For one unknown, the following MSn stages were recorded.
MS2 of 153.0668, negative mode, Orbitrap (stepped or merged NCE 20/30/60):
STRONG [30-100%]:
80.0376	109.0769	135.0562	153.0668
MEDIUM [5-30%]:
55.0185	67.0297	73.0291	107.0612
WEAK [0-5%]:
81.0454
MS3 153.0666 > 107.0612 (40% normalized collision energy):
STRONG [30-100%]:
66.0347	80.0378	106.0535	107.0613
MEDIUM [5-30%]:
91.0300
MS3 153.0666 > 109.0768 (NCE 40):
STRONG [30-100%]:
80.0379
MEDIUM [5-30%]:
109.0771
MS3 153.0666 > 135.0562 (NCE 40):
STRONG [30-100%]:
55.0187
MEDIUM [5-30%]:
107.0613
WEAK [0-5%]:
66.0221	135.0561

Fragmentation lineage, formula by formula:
C7H9N2O2- -(CH2O2)-> C6H7N2-
C7H9N2O2- -(CO2)-> C6H9N2-
C7H9N2O2- -(H2O)-> C7H7N2O-
1. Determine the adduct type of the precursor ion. [M-H]-
2. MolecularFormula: C7H10N2O2
3. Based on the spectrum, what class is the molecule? Organoheterocyclic compounds > Azoles
4. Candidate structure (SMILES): CC(Cc1cnc[nH]1)C(=O)O
